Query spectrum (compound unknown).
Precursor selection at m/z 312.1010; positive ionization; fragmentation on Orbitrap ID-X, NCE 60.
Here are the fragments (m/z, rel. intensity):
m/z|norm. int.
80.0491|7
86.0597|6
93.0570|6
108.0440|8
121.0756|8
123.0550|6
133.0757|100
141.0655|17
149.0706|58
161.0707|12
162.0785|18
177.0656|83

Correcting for [M+H]+, the parent compound comes out at 312.1010 - 1.0073 = 311.0937 Da.
Note: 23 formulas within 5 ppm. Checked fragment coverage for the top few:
C13H17N3O4S -0.8 ppm, 100%
C11H11F2N7O2 -1.6 ppm, 100%
C12H15FN5O2P -3.3 ppm, 100%
C13H15ClFN5O -3.8 ppm, 95%
Tie-break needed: C13H17N3O4S = C11H11F2N7O2 on fragment coverage. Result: C13H17N3O4S (-0.8 ppm, RDBE 7).
Annotated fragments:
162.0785 C9H10N2O+, loss of C4H8NO3S
161.0707 C9H9N2O+, loss of C4H9NO3S
149.0706 C8H9N2O+, loss of C5H9NO3S
133.0757 C8H9N2+, loss of C5H9NO4S
121.0756 C7H9N2+, loss of C6H9NO4S
86.0597 C4H8NO+, loss of C9H10N2O3S
80.0491 C5H6N+, loss of C8H12N2O4S
Top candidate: 4-{[5-(3,4-DIMETHYL-1H-PYRAZOL-5-YL)FURAN-2-YL]SULFONYL}MORPHOLINE, C13H17N3O4S, SMILES Cc1[nH]nc(-c2ccc(S(=O)(=O)N3CCOCC3)o2)c1C
